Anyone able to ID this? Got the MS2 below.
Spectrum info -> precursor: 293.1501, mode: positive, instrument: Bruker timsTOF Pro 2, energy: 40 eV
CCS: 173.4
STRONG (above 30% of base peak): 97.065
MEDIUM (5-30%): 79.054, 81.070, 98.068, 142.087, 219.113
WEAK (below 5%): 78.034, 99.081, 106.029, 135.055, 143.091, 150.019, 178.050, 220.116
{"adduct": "[M+H]+", "neutral_mass": "292.1423", "precursor_ion": "C15H21N2O4+", "fragments": "219.113 C12H15N2O2+; 142.087 C7H12NO2+; 97.065 C6H9O+; 81.070 C6H9+; 79.054 C6H7+", "neutral_losses": "C3H6O2 (C3H6O2 (methyl acetate or propionic acid)) to 219.113", "formula": "C15H20N2O4", "rdbe": "7", "groups": "ester; amide; pyridine", "smiles": "CCOC(=O)c1ccc(C(=O)NCC2CCCOC2)nc1"}
